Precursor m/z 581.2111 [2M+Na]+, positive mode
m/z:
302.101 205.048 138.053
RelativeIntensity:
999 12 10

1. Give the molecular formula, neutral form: C14H17NO5
2. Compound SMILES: c1ccc(OCC(=O)N2CCCC2C(=O)O)c(OC)c1
3. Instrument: Bruker timsTOF Pro 2
4. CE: 20/40/60 eV combined
5. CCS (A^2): 226.3
